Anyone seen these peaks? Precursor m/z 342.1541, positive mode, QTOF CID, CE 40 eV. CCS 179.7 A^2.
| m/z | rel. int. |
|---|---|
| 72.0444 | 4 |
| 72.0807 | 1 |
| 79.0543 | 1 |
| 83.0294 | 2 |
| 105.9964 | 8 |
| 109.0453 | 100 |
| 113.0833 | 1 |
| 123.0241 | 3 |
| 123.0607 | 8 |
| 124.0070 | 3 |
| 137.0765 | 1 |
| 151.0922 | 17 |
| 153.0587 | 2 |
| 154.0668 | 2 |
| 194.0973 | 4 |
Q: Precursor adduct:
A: [M+H]+
Q: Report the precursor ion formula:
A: C17H25FNO3S+
Q: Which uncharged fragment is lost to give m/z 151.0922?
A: C7H13NO3S
Q: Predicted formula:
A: C17H24FNO3S
Q: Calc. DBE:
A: 6
Q: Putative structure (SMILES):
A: CC(C)(CNC(=O)CS(=O)(=O)C1CCCC1)c1ccc(F)cc1
